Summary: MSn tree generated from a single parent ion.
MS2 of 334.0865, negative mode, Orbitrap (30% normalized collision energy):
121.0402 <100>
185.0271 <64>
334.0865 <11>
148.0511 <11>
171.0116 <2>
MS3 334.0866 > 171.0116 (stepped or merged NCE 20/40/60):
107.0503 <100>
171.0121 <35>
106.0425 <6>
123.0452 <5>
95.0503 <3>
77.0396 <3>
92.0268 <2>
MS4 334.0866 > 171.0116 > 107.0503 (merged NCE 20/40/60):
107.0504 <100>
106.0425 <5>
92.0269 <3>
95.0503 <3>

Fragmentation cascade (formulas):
C15H16N3O4S- -(C8H9N3O)-> C7H7O3S- -(O2S)-> C7H7O-
Name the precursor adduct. [M-H]-. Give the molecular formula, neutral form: C15H17N3O4S. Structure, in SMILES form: COc1ccc(C)cc1S(=O)(=O)N1CCc2nc[nH]c(=O)c2C1. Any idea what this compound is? 6-(2-methoxy-5-methylbenzenesulfonyl)-3H,4H,5H,6H,7H,8H-pyrido[4,3-d]pyrimidin-4-one.
